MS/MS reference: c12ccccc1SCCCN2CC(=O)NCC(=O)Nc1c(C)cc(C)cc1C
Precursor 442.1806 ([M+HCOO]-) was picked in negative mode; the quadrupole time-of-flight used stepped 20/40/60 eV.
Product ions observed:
    396.176  71.6
    191.119  100.0
    173.112  10.0
    173.108  14.3
    134.099  15.9
Ion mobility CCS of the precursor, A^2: 208.7
